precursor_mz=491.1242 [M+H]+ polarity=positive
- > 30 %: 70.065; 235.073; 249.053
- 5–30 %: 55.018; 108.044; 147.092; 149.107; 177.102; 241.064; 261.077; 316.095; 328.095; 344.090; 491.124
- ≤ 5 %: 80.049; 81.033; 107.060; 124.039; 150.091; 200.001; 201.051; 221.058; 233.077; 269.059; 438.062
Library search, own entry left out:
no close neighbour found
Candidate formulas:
C12H22ClF2N10O5P (+0.1 ppm), C25H14F4N6O (+0.8 ppm), C24H21F3N2O4S (-1.0 ppm), C17H32ClF4O3PS2 (+2.9 ppm), C24H20Cl2N8 (-3.8 ppm); 249 CHNOPSFCl formulas within 5 ppm
What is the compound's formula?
C24H21F3N2O4S
Annotated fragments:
328.095 C19H13F3NO+, 249.053 C14H8F3O+, 241.064 C10H13N2O3S+, 235.073 C14H10F3+, 200.001 C7H6NO4S+, 108.044 C6H6NO+, 80.049 C5H6N+, 70.065 C4H8N+
Are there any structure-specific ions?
70.065 = pyrrolinium (proline/pyrrolidine immonium)
Assigned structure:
O=C(Cn1cc(S(=O)(=O)N2CCCC2)ccc1=O)c1ccc(-c2cccc(C(F)(F)F)c2)cc1
Library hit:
TBOPP
Which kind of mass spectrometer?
Orbitrap ID-X
Collision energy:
stepped or merged NCE 20/30/45/60
